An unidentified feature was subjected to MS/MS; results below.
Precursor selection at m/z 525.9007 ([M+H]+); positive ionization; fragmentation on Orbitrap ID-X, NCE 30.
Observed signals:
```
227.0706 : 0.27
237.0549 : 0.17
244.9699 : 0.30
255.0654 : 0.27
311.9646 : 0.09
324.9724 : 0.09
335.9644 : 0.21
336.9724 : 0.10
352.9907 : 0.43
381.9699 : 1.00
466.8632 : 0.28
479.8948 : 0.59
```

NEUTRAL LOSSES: CH2O2 (formic acid (or H2O + CO)) to 479.8948
FORMULA: C15H13I2NO4
SMILES: C(N)(Cc1ccc(Oc2ccc(O)c(I)c2)c(I)c1)C(=O)O
NAME: 3,3'-Diiodo-L-thyronine
